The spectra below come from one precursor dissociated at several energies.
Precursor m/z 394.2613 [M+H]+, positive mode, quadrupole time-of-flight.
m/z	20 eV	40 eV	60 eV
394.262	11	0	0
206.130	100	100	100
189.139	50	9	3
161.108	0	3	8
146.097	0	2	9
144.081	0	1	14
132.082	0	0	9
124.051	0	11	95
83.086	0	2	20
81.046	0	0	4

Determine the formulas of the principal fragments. 206.130 C11H16N3O+; 189.139 C12H17N2+; 144.081 C10H10N+; 124.051 C5H6N3O+; 83.086 C6H11+. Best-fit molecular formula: C23H31N5O. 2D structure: Cn1cc(NC(=O)N2CCCN3c4ccccc4CC3C2)c(C2CCCCC2)n1.
